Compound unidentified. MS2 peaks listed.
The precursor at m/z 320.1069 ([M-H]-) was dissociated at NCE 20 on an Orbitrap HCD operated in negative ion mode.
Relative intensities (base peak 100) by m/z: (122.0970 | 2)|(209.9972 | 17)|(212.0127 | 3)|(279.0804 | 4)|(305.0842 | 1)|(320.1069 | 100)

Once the [M-H]- adduct is accounted for, M = 320.1069 + 1.0073 = 321.1142 Da.
27 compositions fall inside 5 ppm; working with C15H19N3O3S (-1.7 ppm; RDBE 8).
Formulas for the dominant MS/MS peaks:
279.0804 C13H15N2O3S-, loss of acetonitrile (C2H3N)
209.9972 C7H4N3O3S-, loss of C8H14
This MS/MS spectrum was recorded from Cc1noc2ncc(S(=O)(=O)NCCC3=CCCCC3)cc12, which has the formula C15H19N3O3S.
